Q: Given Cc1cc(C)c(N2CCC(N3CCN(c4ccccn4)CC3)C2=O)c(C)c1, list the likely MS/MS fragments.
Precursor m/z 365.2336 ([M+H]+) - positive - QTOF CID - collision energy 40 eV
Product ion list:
ions = [(78.0346,5,"C5H4N+"),(121.0765,100,"C7H9N2+"),(134.0968,3,"C9H12N+"),(147.0922,20,"C9H11N2+"),(148.1108,17,"C10H14N+"),(202.1235,5,"C13H16NO+"),(203.1305,2,"C11H15N4+"),(215.1548,4,"C14H19N2+"),(245.1656,11,"C15H21N2O+")]
